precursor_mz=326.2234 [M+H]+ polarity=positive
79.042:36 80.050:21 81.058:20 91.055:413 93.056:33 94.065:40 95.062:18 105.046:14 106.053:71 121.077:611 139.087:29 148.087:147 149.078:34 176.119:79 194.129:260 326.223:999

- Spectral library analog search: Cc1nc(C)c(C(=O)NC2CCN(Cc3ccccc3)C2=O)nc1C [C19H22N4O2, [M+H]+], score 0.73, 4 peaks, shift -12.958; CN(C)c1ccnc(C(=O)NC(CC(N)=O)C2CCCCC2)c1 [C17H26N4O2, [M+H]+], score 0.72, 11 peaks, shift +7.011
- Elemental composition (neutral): C20H27N3O
- Identify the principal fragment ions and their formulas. 194.129 C10H16N3O+, 121.077 C7H9N2+, 91.055 C7H7+
- Any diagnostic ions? 91.055 = benzyl/tropylium
- Structural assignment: CCC(CN(CC)C(=O)c1cc(N(C)C)ccn1)c1ccccc1
- Instrument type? Bruker timsTOF Pro 2
- Collision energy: 20/40/60 eV combined
- Collision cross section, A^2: 179.5
